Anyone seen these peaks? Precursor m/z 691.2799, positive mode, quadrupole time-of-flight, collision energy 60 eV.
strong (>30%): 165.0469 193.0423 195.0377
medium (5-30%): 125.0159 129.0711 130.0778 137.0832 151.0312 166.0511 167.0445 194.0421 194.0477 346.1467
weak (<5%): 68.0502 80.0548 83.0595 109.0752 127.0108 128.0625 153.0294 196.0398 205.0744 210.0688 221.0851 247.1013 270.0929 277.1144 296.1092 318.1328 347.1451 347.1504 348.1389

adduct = [2M+H]+
formula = C17H20ClN5O
smiles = O=C(N1CC(N)C(n2ccnn2)C1)C1(Cc2ccccc2Cl)CC1
